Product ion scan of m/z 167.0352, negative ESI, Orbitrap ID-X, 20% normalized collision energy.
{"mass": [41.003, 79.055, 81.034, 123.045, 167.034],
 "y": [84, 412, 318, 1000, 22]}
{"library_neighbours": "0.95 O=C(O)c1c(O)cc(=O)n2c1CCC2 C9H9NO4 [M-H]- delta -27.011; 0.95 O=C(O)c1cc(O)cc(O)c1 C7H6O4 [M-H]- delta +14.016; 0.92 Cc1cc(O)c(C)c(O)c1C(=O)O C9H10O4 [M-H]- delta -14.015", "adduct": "[M-H]-", "formula": "C8H8O4", "fragments": "123.045 C7H7O2-; 81.034 C5H5O-; 79.055 C6H7-", "groups": "carboxylic acid", "smiles": "O=C(O)c1c(C)cc(=O)oc1C"}
